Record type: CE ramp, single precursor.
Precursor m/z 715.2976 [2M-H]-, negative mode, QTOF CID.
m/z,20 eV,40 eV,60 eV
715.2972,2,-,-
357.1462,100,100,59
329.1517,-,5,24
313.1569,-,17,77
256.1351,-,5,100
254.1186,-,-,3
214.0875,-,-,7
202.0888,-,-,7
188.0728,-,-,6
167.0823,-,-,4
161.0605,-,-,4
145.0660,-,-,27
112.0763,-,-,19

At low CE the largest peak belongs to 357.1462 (C19H21N2O5-); by high CE, 256.1351 (C16H18NO2-) is largest.
formula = C19H22N2O5
smiles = CNC(=O)C1CCC(C(=O)O)N(C(=O)c2coc3cc(C)c(C)cc23)C1
name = (2S,5S)-1-(5,6-dimethyl-1-benzofuran-3-carbonyl)-5-(methylcarbamoyl)piperidine-2-carboxylic acid
